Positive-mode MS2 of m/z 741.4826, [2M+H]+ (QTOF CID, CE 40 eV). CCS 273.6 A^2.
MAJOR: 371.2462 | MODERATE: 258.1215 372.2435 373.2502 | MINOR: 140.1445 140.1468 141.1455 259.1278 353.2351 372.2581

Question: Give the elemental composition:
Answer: C21H30N4O2
Question: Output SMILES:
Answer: Cc1c(NC(=O)C(C)N2CC(C)CC(C)C2)c(=O)n(-c2ccccc2)n1C
